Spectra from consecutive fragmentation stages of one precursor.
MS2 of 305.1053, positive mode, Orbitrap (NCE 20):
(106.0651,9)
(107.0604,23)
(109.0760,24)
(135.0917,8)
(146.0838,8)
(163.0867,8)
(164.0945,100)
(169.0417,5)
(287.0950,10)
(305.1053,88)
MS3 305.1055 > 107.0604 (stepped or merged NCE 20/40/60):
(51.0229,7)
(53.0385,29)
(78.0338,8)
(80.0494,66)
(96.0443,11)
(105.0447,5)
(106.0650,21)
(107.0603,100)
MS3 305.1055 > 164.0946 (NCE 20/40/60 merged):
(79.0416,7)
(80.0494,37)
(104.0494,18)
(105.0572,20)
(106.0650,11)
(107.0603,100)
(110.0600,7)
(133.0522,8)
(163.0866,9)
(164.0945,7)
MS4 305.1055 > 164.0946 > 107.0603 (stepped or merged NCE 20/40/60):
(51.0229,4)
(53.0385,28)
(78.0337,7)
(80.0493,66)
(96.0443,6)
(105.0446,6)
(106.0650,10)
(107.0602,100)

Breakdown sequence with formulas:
C16H18ClN2O2+ -(C10H11ClO2)-> C6H7N2+
C16H18ClN2O2+ -(C7H6ClO)-> C9H12N2O+ -(C3H5O)-> C6H7N2+
adduct	[M+H]+
formula	C16H17ClN2O2
smiles	c1cccc(CNC(=O)C(C)Oc2ccc(Cl)cc2C)n1
